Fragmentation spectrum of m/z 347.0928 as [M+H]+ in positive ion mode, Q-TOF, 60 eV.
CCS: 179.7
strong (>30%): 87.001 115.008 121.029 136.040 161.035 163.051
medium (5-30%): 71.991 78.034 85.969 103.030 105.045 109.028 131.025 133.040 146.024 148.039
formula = C14H14N6O3S
smiles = CC(C)n1nnnc1SCc1nc(-c2ccc3c(c2)OCO3)no1
